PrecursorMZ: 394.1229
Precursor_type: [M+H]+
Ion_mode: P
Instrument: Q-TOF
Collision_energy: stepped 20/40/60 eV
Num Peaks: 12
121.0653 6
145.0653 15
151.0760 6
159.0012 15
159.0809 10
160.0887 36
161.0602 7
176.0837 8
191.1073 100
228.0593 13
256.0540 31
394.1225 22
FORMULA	C20H21ClFNO4
RDBE	10
GROUPS	amide, methoxy, benzene ring, pyrrolidine, aryl fluoride, aryl chloride
SMILES	COc1ccc(C2CCCN2C(=O)COc2ccc(F)cc2Cl)cc1OC
